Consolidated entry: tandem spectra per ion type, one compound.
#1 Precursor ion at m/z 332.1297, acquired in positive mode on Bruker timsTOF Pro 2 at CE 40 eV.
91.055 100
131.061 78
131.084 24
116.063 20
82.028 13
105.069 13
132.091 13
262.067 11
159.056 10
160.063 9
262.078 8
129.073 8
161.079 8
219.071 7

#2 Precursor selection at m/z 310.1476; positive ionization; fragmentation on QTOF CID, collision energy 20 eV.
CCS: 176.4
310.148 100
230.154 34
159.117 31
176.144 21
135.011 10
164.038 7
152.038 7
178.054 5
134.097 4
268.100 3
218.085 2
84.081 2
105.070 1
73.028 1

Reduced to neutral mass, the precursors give 309.1405 from 332.1297 as [M+Na]+; 309.1403 from 310.1476 as [M+H]+.
- Which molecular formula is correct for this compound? C16H23NO3S
- What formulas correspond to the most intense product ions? from the [M+Na]+ precursor, 161.079 C8H12NNaO+, 131.084 C10H11+, 105.069 C8H9+, 91.055 C7H7+, 82.028 C4H4NO+
- Output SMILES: Cc1ccccc1C1CC(C)N(C(=O)CCS(C)(=O)=O)C1
